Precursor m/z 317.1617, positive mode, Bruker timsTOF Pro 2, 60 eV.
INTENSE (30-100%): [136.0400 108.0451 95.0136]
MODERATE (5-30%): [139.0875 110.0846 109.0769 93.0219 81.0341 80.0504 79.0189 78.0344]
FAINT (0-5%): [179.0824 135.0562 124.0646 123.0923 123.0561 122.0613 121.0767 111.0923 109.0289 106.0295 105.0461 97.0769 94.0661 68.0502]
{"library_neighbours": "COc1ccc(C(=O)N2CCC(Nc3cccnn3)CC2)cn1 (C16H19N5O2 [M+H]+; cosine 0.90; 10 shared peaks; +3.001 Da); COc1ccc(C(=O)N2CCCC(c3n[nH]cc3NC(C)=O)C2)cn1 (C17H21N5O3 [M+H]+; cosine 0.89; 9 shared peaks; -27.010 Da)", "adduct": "[M+H]+", "candidate_formulas": "C10H26Cl2N6O (-0.3 ppm), C16H20N4O3 (+2.8 ppm), C16H28O2S2 (+4.3 ppm), C9H25FN6OS2 (+9.2 ppm), C21H20N2O (-9.9 ppm); 36 CHNOPSFCl formulas within 10 ppm", "formula": "C16H20N4O3", "fragments": "136.0400 C7H6NO2+; 108.0451 C6H6NO+; 95.0136 C5H3O2+", "smiles": "COc1ccc(C(=O)N2CCOCC2c2c(C)n[nH]c2C)cn1"}
